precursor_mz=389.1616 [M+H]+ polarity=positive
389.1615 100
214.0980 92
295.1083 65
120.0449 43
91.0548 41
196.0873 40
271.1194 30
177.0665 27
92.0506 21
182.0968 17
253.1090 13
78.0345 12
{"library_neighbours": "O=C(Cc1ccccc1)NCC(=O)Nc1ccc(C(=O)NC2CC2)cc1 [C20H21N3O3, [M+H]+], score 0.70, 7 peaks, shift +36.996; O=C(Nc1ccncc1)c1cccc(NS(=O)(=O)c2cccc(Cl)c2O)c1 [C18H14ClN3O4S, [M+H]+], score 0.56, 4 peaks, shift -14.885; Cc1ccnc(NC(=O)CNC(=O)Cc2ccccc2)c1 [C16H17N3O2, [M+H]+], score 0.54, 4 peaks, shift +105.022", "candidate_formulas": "C11H23ClF2N8O3 (-1.7 ppm), C22H20N4O3 (+2.0 ppm), C14H24F4N4O2S (-3.3 ppm), C13H27Cl2FN6O2 (-3.4 ppm), C16H33ClO4S2 (+8.9 ppm); 117 CHNOPSFCl formulas within 10 ppm", "formula": "C22H20N4O3", "fragments": "295.1083 C17H15N2O3+; 214.0980 C12H12N3O+; 196.0873 C12H10N3+; 120.0449 C7H6NO+; 91.0548 C7H7+", "smiles": "O=C(Cc1ccccc1)NCC(=O)Nc1cccc(C(=O)Nc2ccccn2)c1", "instrument": "Bruker timsTOF Pro 2", "collision_energy": "stepped 20/40/60 eV", "ccs": "190.0"}
